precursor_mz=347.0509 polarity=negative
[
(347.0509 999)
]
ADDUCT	[M-H]-
FORMULA	C15H17BrN4O
RDBE	9
INSTRUMENT	Orbitrap ID-X
COLLISION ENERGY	20% (normalized)
